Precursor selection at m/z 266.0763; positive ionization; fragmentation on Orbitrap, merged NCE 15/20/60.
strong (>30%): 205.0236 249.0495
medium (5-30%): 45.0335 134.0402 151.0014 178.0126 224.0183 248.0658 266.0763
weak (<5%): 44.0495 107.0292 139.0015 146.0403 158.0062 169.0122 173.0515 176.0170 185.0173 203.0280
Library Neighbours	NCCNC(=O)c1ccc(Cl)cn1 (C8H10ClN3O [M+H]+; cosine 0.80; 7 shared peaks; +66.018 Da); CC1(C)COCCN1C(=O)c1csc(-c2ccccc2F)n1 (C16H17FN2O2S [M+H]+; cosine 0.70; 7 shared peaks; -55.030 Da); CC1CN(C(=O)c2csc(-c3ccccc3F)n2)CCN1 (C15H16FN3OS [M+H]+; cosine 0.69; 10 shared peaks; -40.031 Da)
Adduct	[M+H]+
Candidate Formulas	C8H15ClF3NO3 (-0.9 ppm), C6H11F4N3O4 (+1.7 ppm), C12H12FN3OS (+1.9 ppm), C10H17FNO2PS (-4.3 ppm), C17H9F2N (-4.8 ppm); 13 CHNOPSFCl formulas within 5 ppm
Formula	C12H12FN3OS
Fragments	249.0495 C12H10FN2OS+; 248.0658 C12H11FN3S+; 205.0236 C10H6FN2S+; 178.0126 C9H5FNS+; 44.0495 C2H6N+
Class	Thiazoles
Groups	amide, primary amine, benzene ring, thiazole, aryl fluoride
Name	N-(2-Aminoethyl)-5-(3-fluorophenyl)-1,3-thiazole-4-carboxamide
Smiles	NCCNC(=O)c1ncsc1-c1cccc(F)c1
